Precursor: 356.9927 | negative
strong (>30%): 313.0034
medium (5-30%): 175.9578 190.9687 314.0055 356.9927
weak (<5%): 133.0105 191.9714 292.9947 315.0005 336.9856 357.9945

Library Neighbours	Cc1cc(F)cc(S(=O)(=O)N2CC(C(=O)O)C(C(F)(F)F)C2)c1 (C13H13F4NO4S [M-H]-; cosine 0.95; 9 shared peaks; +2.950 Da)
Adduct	[M-H]-
Neutral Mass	358.0002
Candidate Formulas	C11H10ClF3N2O4S (-0.6 ppm), C8H13F3O8S2 (-1.2 ppm), C12H11ClF4N2S2 (+3.2 ppm), C11H8Cl2N6O4 (+4.4 ppm), C10H12Cl2N2O8 (+8.1 ppm); 167 CHNOPSFCl formulas within 10 ppm
Formula	C11H10ClF3N2O4S
Smiles	O=C(O)C1CN(S(=O)(=O)c2cncc(Cl)c2)CC1C(F)(F)F
Instrument	Bruker timsTOF Pro 2
Collision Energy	20 eV
Ccs	172.8
